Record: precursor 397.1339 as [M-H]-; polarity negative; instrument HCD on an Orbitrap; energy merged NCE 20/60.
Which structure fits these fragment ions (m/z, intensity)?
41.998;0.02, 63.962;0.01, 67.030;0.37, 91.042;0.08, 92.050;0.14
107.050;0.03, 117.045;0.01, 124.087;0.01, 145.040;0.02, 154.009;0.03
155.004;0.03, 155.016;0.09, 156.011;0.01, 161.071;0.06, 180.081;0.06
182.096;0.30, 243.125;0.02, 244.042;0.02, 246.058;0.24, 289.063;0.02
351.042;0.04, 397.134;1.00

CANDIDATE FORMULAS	C20H22N4O3S (-0.2 ppm), C19H24ClFN2O4 (+0.8 ppm), C17H23FN4O4S (-3.1 ppm), C17H20F6N2O2 (-4.3 ppm); 73 CHNOPSFCl formulas within 5 ppm
FORMULA	C20H22N4O3S
FRAGMENTS	246.058 C13H12NO2S-; 107.050 C7H7O-; 92.050 C6H6N-; 91.042 C6H5N-; 67.030 C3H3N2-
RDBE	12
SMILES	Cc1ccc(S(=O)(=O)Nc2ccccc2C(=O)NCCCn2ccnc2)cc1
